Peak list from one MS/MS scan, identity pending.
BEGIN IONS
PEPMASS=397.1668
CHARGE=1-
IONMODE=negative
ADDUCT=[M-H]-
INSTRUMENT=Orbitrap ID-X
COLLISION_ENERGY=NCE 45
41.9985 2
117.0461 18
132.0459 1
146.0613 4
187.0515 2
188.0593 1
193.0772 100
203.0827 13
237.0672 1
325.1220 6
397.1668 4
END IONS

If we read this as [M-H]-, the neutral should be 397.1668 + 1.0073 = 398.1741 Da.
Filtering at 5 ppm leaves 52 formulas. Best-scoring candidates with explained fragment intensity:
C24H22N4O2 -0.5 ppm, 100%
C14H20F2N10O2 +0.5 ppm, 99%
C15H24FN8O2P -0.8 ppm, 100%
Result: C24H22N4O2 (-0.5 ppm, RDBE 16). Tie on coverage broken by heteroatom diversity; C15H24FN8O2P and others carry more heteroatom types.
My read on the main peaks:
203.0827 C11H11N2O2-, loss of C13H10N2
193.0772 C13H9N2-, loss of C11H12N2O2
146.0613 C9H8NO-, loss of C15H13N3O
117.0461 C7H5N2-, loss of C17H16N2O2
Substructure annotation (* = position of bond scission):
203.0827 *C(=O)Nc1ccc(CC(=O)N(C)C)cc1
193.0772 *c1ccc(-n2cnc3ccccc32)cc1
117.0461 *n1cnc2ccccc21
Candidate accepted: CN(C)C(=O)Cc1ccc(NC(=O)c2ccc(-n3cnc4ccccc43)cc2)cc1, C24H22N4O2.
